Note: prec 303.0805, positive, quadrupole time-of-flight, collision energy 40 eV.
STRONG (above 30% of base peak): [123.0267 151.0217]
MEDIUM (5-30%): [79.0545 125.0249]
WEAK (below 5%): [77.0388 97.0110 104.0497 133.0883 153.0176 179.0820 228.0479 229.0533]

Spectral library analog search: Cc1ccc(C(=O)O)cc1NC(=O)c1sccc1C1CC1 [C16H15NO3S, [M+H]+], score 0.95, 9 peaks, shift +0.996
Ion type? [M+H]+
Formulas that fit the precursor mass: C7H16ClFN6O2S (+1.4 ppm), C15H14N2O3S (+2.4 ppm), C17H12F2O3 (-7.4 ppm); 58 CHNOPSFCl formulas within 10 ppm
Neutral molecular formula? C15H14N2O3S
Top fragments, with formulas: 151.0217 C8H7OS+, 123.0267 C7H7S+, 97.0110 C5H5S+
Which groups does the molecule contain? amide; nitro; benzene ring; thiophene
Substance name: 3-cyclopropyl-N-(4-methyl-3-nitrophenyl)thiophene-2-carboxamide
Structure, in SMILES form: Cc1ccc(NC(=O)c2sccc2C2CC2)cc1[N+](=O)[O-]
